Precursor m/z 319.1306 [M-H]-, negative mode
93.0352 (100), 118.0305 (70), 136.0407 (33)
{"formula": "C16H20N2O5", "fragments": "136.0407 C7H6NO2-; 118.0305 C7H4NO-; 93.0352 C6H5O-", "groups": "carboxylic acid, amide, benzene ring, piperidine", "smiles": "CC1CCCN(C(=O)COc2ccc(C(N)=O)cc2)C1C(=O)O", "instrument": "Bruker timsTOF Pro 2", "collision_energy": "60 eV", "ccs": "177.2"}
